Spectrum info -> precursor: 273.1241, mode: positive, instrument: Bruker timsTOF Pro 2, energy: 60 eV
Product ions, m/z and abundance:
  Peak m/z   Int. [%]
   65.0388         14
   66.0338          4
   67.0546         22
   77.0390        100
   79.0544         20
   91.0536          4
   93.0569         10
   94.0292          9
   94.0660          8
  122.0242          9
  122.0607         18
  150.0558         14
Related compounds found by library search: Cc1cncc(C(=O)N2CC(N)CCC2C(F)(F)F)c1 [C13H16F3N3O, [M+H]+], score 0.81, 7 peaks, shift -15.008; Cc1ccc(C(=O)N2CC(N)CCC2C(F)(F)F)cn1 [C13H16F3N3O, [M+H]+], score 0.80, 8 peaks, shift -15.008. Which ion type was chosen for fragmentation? [M+H-H2O]+. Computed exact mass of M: 290.1267. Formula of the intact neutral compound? C15H18N2O4. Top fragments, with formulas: 150.0558 C8H8NO2+, 122.0607 C7H8NO+, 79.0544 C6H7+, 77.0390 C6H5+, 67.0546 C5H7+. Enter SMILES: O=C(NC1CC1C1CC1C(=O)O)c1coc(C2CCC2)n1. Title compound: (1RS,1'RS&,2RS,2'RS&)-2'-(2-cyclobutyl-1,3-oxazole-4-amido)-[1,1'-bi(cyclopropane)]-2-carboxylic acid.
